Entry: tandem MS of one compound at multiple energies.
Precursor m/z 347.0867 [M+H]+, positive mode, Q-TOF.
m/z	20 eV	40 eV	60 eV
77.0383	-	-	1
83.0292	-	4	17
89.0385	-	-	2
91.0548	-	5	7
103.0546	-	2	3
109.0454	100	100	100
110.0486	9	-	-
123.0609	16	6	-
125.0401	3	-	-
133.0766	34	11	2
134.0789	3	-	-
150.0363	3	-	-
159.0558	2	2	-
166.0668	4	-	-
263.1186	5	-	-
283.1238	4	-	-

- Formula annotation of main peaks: 133.0766 C8H9N2+, 109.0454 C7H6F+
- Write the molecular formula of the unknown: C17H15FN2O3S
- Top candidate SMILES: Cc1cccc(-c2noc(CS(=O)(=O)Cc3ccc(F)cc3)n2)c1
